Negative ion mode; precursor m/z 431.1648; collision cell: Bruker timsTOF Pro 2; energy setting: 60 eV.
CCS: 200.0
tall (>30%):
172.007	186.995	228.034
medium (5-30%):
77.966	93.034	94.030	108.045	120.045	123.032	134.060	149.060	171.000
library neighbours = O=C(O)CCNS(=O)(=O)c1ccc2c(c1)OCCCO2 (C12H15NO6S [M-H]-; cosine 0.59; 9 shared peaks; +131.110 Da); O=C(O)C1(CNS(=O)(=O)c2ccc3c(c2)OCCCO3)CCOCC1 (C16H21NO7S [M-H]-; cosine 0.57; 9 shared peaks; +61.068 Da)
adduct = [M-H]-
formula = C22H28N2O5S
fragments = 228.034 C9H10NO4S-, 186.995 C6H5NO4S-, 172.007 C6H6NO3S-
smiles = C1CCOc2c(cccc2S(=O)(=O)NCc2ccccc2CN2CCC(O)CC2)O1
